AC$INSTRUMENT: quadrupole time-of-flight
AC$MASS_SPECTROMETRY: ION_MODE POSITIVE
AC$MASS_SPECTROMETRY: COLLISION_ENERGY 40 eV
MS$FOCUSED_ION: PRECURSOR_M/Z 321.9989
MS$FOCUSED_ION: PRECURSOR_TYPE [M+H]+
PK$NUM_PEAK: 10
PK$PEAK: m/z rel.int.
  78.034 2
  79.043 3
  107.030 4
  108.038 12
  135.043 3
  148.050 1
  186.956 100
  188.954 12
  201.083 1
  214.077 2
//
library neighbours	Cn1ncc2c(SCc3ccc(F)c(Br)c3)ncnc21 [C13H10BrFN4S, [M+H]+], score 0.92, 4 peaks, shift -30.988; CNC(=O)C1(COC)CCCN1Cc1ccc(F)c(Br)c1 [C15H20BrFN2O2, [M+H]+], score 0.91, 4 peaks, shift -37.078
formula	C13H9BrFN3O
fragments	186.956 C7H5BrF+; 108.038 C7H5F+; 107.030 C7H4F+
rdbe	10
smiles	O=c1n(Cc2cc(F)ccc2Br)nc2ccccn12
